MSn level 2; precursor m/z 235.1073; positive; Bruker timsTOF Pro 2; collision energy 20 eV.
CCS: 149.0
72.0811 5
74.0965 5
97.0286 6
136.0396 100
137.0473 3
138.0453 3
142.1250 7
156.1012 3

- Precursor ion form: [M+H-H2O]+
- Give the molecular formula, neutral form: C12H16N2O4
- Propose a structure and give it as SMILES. CCCN(CC(=O)O)C(=O)c1ccc(C)[nH]c1=O
